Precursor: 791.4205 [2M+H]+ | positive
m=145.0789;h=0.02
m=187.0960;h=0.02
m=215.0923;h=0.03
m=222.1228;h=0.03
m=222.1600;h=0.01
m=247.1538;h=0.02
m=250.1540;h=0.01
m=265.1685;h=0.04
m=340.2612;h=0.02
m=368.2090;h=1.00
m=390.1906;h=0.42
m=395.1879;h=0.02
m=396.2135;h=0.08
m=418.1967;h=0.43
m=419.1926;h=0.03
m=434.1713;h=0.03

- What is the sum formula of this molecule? C20H25N7O2
- Which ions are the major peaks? 396.2135 C20H26N7O2+; 222.1228 C11H16N3O2+; 215.0923 C11H11N4O+
- Any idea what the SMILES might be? C1CN(C(=O)C(C)n2nnc(-c3ccccc3)n2)CCC1c1noc(C(C)C)n1
- Which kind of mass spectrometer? Bruker timsTOF Pro 2
- Collision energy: 40 eV
- CCS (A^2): 278.5
